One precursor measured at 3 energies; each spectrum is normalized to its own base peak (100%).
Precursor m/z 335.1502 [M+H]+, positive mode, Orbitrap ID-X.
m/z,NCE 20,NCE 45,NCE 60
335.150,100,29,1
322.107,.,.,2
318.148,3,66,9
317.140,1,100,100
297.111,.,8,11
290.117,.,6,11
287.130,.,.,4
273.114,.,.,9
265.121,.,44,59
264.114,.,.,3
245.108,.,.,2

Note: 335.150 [C19H19N4O2+] is the top peak at low CE, replaced by 317.140 [C19H17N4O+] once the energy is high.
MS2 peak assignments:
318.148 C19H18N4O+; 317.140 C19H17N4O+
What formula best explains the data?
C19H18N4O2
Identify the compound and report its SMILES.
OCCn1cc(-c2ccc3c(c2)CCC3=NO)c(-c2ccncc2)n1
